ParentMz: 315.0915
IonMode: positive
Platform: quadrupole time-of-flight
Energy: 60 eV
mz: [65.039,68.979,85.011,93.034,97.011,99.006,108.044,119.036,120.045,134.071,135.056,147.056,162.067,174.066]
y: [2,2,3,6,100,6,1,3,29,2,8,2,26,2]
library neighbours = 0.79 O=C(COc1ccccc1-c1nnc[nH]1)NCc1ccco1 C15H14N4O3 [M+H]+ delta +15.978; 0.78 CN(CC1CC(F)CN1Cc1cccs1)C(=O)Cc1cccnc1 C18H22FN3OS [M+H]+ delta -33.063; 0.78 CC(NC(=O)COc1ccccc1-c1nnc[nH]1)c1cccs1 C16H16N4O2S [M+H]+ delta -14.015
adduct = [M+H]+
candidate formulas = C15H14N4O2S (+1.5 ppm), C7H15F5N4O2S (+2.0 ppm), C10H18O11 (-2.2 ppm), C14H18O6S (+5.8 ppm); 63 CHNOPSFCl formulas within 10 ppm
formula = C15H14N4O2S
fragments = 162.067 C8H8N3O+; 120.045 C7H6NO+; 97.011 C5H5S+
smiles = O=C(COc1cccc(-c2nnc[nH]2)c1)NCc1cccs1
